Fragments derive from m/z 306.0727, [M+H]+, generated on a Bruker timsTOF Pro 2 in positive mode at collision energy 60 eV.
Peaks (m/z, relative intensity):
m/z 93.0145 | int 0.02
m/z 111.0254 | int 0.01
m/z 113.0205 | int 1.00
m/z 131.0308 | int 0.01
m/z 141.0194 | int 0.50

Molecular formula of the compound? C11H13F2N3O3S
For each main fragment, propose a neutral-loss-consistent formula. 113.0205 C6H3F2+
Q: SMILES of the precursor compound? NS(=O)(=O)N1CCN(C(=O)c2ccc(F)c(F)c2)CC1
